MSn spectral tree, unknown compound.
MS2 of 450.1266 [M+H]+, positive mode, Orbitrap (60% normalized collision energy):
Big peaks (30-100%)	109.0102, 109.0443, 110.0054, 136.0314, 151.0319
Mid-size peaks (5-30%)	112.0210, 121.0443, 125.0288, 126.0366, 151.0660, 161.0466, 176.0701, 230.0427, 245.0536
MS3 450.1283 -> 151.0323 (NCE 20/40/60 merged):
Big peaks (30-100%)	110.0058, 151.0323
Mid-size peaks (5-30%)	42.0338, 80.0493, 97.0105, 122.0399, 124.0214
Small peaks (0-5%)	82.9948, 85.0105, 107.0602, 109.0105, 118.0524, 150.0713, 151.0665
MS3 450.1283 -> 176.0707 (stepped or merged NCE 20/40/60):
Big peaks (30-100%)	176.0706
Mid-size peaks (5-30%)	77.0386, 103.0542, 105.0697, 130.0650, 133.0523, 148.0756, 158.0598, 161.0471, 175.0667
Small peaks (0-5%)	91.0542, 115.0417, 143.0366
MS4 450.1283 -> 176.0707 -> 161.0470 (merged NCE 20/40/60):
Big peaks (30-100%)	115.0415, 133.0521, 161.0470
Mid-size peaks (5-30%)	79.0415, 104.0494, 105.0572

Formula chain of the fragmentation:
C24H21FN3O3S+ -(C17H14FNO3)-> C7H7N2S+
C24H21FN3O3S+ -(C14H11FN2OS)-> C10H10NO2+ -(CH3)-> C9H7NO2+
What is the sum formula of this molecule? C24H20FN3O3S. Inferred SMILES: C1Cc2c(OCC(=O)N3N=C(c4cccs4)CC3c3ccc(F)cc3)cccc2C(=O)N1.
